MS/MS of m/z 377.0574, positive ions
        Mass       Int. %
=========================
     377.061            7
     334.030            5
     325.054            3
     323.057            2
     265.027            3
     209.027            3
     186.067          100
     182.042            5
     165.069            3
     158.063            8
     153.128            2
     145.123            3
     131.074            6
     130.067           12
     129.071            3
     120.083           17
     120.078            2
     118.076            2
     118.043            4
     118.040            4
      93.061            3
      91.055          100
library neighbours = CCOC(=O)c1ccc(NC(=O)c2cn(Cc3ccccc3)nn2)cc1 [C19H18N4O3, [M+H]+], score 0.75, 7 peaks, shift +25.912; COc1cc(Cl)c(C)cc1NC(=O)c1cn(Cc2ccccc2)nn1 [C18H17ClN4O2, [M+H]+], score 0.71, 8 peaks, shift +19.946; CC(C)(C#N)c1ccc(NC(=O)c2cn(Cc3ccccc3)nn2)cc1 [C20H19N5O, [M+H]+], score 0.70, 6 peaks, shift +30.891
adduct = [M+H]+
formula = C17H14Cl2N4O2
precursor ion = C17H15Cl2N4O2+
groups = amide; methoxy; benzene ring; aryl chloride
smiles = COc1cc(Cl)c(Cl)cc1NC(=O)c1cn(Cc2ccccc2)nn1
instrument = Bruker timsTOF Pro 2
collision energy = 20 eV
ccs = 187.4
